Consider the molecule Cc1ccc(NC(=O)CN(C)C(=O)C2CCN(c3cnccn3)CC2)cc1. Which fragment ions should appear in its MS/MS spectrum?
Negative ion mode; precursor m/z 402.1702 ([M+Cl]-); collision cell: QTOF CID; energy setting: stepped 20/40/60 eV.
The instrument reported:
106.0665	37	C7H8N-
110.0593	8	C6H8NO-
177.1037	76	C10H13N2O-
244.0903	2
244.1002	4
366.1936	100	C20H24N5O2-
Collision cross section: 283.9
